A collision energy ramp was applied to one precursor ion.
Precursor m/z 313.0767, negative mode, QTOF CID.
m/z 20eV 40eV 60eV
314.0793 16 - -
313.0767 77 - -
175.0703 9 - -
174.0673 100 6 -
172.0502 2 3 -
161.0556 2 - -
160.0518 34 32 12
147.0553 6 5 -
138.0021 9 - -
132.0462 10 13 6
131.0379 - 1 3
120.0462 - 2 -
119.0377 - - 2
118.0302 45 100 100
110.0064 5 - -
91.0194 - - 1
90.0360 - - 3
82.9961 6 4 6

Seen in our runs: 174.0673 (C9H8N3O-) tops the low-energy scan, 118.0302 (C7H4NO-) tops the high-energy scan.
1. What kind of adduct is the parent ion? [M-H]-
2. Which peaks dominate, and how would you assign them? 174.0673 C9H8N3O-; 160.0518 C8H6N3O-; 132.0462 C8H6NO-; 118.0302 C7H4NO-
3. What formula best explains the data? C15H14N4O2S
4. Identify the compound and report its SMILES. c1csc(CNC(=O)COc2cccc(-c3nnc[nH]3)c2)c1
